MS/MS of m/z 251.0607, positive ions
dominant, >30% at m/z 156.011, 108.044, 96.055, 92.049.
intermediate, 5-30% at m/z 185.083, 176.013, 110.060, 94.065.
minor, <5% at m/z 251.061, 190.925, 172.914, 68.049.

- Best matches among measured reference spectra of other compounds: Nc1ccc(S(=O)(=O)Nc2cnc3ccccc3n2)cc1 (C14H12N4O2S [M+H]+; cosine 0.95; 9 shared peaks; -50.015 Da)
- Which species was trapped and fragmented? [M+H]+
- Candidate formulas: C11H16Cl2O2 (+2.8 ppm), C15H7FN2O (-3.3 ppm), C10H10N4O2S (+3.9 ppm); 14 CHNOPSFCl formulas within 5 ppm
- What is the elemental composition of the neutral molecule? C10H10N4O2S
- Compute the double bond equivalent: 8
- 2D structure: Nc1ccc(S(=O)(=O)Nc2ncccn2)cc1
- Name: sulfadiazine
- MS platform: Orbitrap ID-X
- CE: NCE 30
